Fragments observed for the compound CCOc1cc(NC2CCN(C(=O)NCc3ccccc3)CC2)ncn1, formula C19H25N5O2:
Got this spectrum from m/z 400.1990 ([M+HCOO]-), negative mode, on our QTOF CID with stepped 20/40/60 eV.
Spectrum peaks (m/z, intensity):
**Strong, above 30% of base peak** 221.1406 [C11H17N4O-]
**Medium, 5-30%** 193.1092 [C9H13N4O-], 354.1941 [C19H24N5O2-]
**Weak, below 5%** 138.0660 [C6H8N3O-]
Ion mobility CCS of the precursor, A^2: 204.8
